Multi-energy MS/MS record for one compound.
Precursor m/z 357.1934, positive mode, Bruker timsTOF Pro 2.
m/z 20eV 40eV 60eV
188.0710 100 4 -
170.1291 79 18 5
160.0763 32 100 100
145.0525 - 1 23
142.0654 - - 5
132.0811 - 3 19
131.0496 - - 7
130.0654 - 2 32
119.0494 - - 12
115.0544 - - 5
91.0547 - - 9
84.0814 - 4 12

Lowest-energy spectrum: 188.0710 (C11H10NO2+) on top. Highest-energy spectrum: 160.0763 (C10H10NO+) on top.
What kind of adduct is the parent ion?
[M+H]+
Determine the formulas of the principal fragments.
188.0710 C11H10NO2+; 170.1291 C8H16N3O+; 160.0763 C10H10NO+; 132.0811 C9H10N+; 130.0654 C9H8N+; 119.0494 C8H7O+; 84.0814 C5H10N+
Anyone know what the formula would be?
C19H24N4O3
Structure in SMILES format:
O=C(CN1CCc2ccccc2C1=O)N1CCCC(N2CCNC2=O)C1
Proposed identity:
2-{2-oxo-2-[3-(2-oxoimidazolidin-1-yl)piperidin-1-yl]ethyl}-1,2,3,4-tetrahydroisoquinolin-1-one
